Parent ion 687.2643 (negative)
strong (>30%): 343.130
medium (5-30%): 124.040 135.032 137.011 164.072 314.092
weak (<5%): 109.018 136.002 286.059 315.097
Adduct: [2M-H]-
Formula: C18H20N2O5
Precursor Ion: C36H39N4O10-
Rdbe: 10
Smiles: CCOc1ccc2c(c1)C(NC(=O)c1c[nH]c(=O)cc1OC)CCO2
Instrument: Bruker timsTOF Pro 2
Collision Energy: 60 eV
